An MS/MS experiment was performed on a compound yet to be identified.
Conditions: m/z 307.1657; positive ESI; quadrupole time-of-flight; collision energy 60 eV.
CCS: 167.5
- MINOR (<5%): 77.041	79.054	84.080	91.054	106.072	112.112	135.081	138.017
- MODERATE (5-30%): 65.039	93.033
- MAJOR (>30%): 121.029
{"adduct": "[M+H]+", "neutral_mass": "306.1580", "precursor_ion": "C16H23N2O4+", "fragments": "121.029 C7H5O2+, 93.033 C6H5O+, 65.039 C5H5+", "formula": "C16H22N2O4", "rdbe": "7", "groups": "amide; alcohol; benzene ring", "name": "2-{2-[3-(hydroxymethyl)azepane-1-carbonyl]phenoxy}acetamide", "smiles": "c1ccc(OCC(N)=O)c(C(=O)N2CCCCC(CO)C2)c1"}
